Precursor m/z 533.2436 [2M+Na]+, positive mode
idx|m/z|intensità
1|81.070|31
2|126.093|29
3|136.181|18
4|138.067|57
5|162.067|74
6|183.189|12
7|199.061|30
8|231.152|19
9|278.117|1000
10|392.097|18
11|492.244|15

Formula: C13H18FNO3
Fragments: 162.067 C8H10FNNa+, 81.070 C6H9+
Rdbe: 5
Smiles: CCN(Cc1ccc(OC)c(F)c1)C(=O)COC
Instrument: Bruker timsTOF Pro 2
Collision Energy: 60 eV
Ccs: 221.2
